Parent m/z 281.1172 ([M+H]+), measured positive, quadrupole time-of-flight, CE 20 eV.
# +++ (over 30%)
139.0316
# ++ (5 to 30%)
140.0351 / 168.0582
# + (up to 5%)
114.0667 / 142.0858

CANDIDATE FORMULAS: C13H17ClN4O (+3.0 ppm), C13H19F3OS (-3.4 ppm), C12H21ClO5 (+7.8 ppm), C16H13FN4 (-8.9 ppm); 29 CHNOPSFCl formulas within 10 ppm
FORMULA: C13H17ClN4O
PRECURSOR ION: C13H18ClN4O+
FRAGMENTS: 168.0582 C9H11ClN+; 142.0858 C5H10N4O+; 139.0316 C8H8Cl+; 114.0667 C4H8N3O+
RDBE: 7
GROUPS: secondary amine; benzene ring; aryl chloride
SMILES: Cc1ccc(CNCc2nc(N(C)C)no2)cc1Cl
